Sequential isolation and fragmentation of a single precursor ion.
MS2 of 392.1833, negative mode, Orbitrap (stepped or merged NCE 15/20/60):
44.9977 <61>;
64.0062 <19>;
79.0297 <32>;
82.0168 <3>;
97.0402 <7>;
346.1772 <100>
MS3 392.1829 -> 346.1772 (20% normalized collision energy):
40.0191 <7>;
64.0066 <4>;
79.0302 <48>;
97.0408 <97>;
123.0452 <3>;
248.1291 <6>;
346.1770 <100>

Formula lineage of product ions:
C19H26N3O6- -(CH2O2)-> C18H24N3O4-
1. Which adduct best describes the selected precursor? [M+HCOO]-
2. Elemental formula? C18H25N3O4
3. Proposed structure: CCCCOc1ccc(C(C)NC(=O)c2cc(=O)[nH]n2C)cc1OC
